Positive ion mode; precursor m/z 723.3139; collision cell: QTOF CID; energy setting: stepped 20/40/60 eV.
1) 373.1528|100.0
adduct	[2M+Na]+
formula	C21H22N2O3
fragments	373.1528 C21H22N2NaO3+
